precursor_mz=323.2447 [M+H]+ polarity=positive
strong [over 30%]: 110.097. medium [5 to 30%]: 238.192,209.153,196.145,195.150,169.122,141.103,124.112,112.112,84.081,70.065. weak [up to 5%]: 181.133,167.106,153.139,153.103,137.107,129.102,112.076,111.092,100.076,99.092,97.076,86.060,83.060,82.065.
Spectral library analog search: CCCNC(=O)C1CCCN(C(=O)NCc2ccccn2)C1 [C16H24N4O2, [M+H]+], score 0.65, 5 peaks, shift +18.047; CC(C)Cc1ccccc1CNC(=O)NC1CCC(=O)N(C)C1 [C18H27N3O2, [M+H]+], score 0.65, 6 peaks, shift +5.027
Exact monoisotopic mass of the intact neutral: 322.2369
Which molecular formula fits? C17H30N4O2
Which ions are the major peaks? 238.192 C13H24N3O+; 112.112 C7H14N+; 110.097 C7H12N+
Which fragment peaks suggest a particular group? 70.065 = pyrrolinium (proline/pyrrolidine immonium)
Predicted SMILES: C1CC1NC(=O)C(C)N1CC(C)C(N2CCN(C(C)=O)CC2)C1
MS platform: Bruker timsTOF Pro 2
CE: 40 eV
Collision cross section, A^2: 179.3
